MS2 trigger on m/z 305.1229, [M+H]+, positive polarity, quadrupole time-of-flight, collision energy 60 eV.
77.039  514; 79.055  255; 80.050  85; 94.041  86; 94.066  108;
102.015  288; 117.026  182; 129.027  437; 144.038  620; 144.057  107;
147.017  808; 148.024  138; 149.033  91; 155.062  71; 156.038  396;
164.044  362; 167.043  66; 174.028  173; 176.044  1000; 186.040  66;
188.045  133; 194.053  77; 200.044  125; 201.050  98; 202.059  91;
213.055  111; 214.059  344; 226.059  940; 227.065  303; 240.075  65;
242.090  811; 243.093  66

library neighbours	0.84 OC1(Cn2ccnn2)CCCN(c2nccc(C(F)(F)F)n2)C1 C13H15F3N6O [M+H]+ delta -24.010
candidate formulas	C12H15F3N4O2 (+3.0 ppm), C14H24O3S2 (-3.5 ppm), C10H12N10O2 (+3.8 ppm), C9H22ClFN4O2S (+6.6 ppm), C15H14F2N4O (+6.8 ppm); 41 CHNOPSFCl formulas within 10 ppm
formula	C12H15F3N4O2
groups	amide, alcohol, piperidine, pyrimidine, trifluoromethyl
smiles	NC(=O)CC1(O)CCCN(c2nccc(C(F)(F)F)n2)C1
